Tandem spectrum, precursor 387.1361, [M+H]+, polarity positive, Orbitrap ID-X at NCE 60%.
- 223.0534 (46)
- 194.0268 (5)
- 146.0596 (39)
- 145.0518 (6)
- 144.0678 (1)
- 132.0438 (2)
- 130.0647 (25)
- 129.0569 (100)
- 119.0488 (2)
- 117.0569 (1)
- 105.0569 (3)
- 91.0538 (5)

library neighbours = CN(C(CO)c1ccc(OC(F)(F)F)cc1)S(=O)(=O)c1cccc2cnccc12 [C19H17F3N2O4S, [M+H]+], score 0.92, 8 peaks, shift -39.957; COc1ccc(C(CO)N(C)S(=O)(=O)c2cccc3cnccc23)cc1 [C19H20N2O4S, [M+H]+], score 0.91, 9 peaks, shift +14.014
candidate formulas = C21H23O5P (+1.3 ppm), C11H21F3N8S2 (+1.4 ppm), C13H27N2O7PS (+3.0 ppm), C17H24Cl2N4O2 (+3.1 ppm), C20H22N2O4S (-3.1 ppm); 73 CHNOPSFCl formulas within 5 ppm
formula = C20H22N2O4S
precursor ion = C20H23N2O4S+
fragments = 223.0534 C10H11N2O2S+; 146.0596 C9H8NO+; 129.0569 C9H7N+
diagnostic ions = 91.0538 = benzyl/tropylium
rdbe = 11
groups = alcohol; sulfonamide; benzene ring; pyridine
smiles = CCOc1ccc(C(CO)N(C)S(=O)(=O)c2cccc3cnccc23)cc1
